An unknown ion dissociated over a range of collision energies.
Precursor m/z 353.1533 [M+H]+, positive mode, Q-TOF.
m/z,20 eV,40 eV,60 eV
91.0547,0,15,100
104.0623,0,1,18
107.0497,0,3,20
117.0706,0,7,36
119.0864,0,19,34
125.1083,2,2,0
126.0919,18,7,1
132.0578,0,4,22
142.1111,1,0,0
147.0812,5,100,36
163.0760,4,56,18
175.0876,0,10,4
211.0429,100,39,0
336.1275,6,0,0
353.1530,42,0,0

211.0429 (C10H11O3S+) dominates at low energy and 91.0547 (C7H7+) at high energy.
1. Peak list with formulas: 211.0429 C10H11O3S+, 147.0812 C10H11O+, 132.0578 C9H8O+, 126.0919 C7H12NO+, 119.0864 C9H11+, 117.0706 C9H9+, 107.0497 C7H7O+, 104.0623 C8H8+
2. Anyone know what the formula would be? C17H24N2O4S
3. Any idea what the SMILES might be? CC1(C)Cc2cc(S(=O)(=O)NC3CCC(=O)NC3(C)C)ccc2O1
